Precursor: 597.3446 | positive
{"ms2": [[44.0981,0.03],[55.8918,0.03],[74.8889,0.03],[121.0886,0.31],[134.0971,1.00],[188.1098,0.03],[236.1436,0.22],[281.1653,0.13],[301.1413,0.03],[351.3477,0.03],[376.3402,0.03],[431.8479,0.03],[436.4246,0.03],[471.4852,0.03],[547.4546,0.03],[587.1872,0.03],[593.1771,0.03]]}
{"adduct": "[2M+H]+", "formula": "C18H22N2O2", "fragments": "281.1653 C18H21N2O+; 134.0971 C9H12N+; 121.0886 C8H11N+", "rdbe": "9", "smiles": "Cc1cccc(C)c1NCC(=O)NCc1cccc(CO)c1", "instrument": "Bruker timsTOF Pro 2", "collision_energy": "60 eV", "ccs": "227.8"}
